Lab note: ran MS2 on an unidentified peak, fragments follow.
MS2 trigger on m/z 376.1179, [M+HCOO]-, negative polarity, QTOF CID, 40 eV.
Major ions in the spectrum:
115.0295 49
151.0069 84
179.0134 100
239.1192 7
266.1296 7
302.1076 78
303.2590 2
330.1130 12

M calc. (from [M+HCOO]-): 376.1179 - 44.9982 = 331.1197 Da
Taking C16H18ClN5O from the 57 candidates at 10 ppm (-0.9 ppm error, RDBE 10).
Can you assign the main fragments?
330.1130 C16H17ClN5O-, loss of formic acid from the adduct (CH2O2)
179.0134 C7H4ClN4-, loss of C10H15NO3
The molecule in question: N-{bicyclo[2.2.2]octan-1-yl}-2-chloro-4-(1H-1,2,3,4-tetrazol-1-yl)benzamide (C16H18ClN5O), SMILES O=C(NC12CCC(CC1)CC2)c1ccc(-n2cnnn2)cc1Cl.
